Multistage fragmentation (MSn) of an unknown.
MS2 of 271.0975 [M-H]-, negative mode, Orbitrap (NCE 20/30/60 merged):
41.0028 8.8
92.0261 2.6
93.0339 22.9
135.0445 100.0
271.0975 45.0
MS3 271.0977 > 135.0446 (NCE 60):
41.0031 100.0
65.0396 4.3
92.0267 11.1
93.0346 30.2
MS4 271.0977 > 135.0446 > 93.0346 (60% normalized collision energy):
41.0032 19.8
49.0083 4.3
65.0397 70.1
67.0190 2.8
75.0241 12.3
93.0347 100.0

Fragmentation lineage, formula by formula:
C16H15O4- -(C8H8O2)-> C8H7O2- -(C2H2O)-> C6H5O-
1. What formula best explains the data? C16H16O4
2. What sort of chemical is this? Phenylpropanoids and polyketides > Linear 1,3-diarylpropanoids
3. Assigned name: Loureirin C
4. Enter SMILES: C(Cc1ccc(O)cc1OC)C(=O)c1ccc(O)cc1
